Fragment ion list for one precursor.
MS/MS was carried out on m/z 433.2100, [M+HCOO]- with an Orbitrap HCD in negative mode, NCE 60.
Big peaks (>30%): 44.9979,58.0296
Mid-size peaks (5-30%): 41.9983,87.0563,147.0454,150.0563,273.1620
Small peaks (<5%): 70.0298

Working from [M+HCOO]-: M = 433.2100 - 44.9982 = 388.2118 Da.
formula_candidates=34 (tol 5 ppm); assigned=C20H28N4O4; error=+1.9 ppm; rdbe=9
Fragment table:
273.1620 C16H21N2O2-, loss of C5H8N2O4
150.0563 C8H8NO2-, loss of C13H21N3O4
147.0454 C9H7O2-, loss of C12H22N4O4
87.0563 C3H7N2O-, loss of C18H22N2O5
70.0298 C3H4NO-, loss of C18H25N3O5
58.0296 C2H4NO-, loss of C19H25N3O5
41.9983 CNO-, loss of C20H29N3O5; cyanate
Substructure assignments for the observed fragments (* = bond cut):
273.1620 *NC12CCCC1N(C(=O)c1ccc(C)cc1OC)CC2
147.0454 *C(=O)c1ccc(C)cc1OC
87.0563 *CCNC(N)=O
Identified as COc1cc(C)ccc1C(=O)N1CCC2(NC(=O)CCNC(N)=O)CCCC12 (molecular formula C20H28N4O4).
